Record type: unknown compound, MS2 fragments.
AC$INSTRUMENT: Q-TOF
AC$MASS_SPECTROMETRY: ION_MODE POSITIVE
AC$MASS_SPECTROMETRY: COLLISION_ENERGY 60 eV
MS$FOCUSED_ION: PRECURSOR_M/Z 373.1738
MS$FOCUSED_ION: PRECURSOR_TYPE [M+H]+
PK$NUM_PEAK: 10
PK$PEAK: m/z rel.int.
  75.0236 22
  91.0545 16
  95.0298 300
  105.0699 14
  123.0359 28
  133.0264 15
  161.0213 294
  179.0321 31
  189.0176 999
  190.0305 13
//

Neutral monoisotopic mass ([M+H]+): 373.1738 - 1.0073 = 372.1665 Da
Accurate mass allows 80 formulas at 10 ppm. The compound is C18H23F3N2O3 (+1.2 ppm, 7 rings plus double bonds).
Working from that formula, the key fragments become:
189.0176 C8H4F3O2+, loss of C10H20N2O
161.0213 C7H4F3O+, loss of C11H20N2O2
Product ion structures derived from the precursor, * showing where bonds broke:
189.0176 *C(=O)c1cccc(OC(F)(F)F)c1
161.0213 *c1cccc(OC(F)(F)F)c1
Result: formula C18H23F3N2O3, SMILES NC1CCOC(C2CCN(C(=O)c3cccc(OC(F)(F)F)c3)CC2)C1
